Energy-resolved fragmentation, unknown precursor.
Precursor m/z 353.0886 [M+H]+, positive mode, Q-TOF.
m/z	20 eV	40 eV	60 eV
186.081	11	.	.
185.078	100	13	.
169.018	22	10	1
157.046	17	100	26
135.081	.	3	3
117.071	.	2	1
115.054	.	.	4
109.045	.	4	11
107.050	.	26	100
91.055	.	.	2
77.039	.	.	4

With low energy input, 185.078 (C10H11F2O+) is the prominent product ion; with high energy input, 107.050 (C7H7O+) is.
Q: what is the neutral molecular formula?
C15H14F2N4O2S
Deduced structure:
CCC(Nc1nnc(-c2ccon2)s1)c1ccc(OC(F)F)cc1
